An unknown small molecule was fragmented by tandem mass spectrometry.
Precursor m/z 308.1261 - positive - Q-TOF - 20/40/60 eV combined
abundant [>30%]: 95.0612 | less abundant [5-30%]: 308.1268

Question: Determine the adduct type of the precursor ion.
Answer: [M+H]+
Question: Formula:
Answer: C15H13N7O
Question: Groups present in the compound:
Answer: benzene ring, imidazole, pyrimidine
Question: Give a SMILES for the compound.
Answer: Cn1ccnc1Cn1cnc2c(nnn2-c2ccccc2)c1=O
